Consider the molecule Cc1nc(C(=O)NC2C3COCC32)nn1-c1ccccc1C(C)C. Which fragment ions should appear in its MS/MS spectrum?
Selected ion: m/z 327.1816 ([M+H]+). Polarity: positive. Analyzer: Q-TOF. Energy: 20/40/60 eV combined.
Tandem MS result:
- INTENSE, above 30% of base peak: 228.114 / 327.182
- MODERATE, 5-30%: 83.050 / 91.055 / 119.062 / 158.094 / 246.125 / 257.140 / 297.171
- FAINT, below 5%: 115.055 / 117.057 / 118.065
CCS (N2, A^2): 187.3
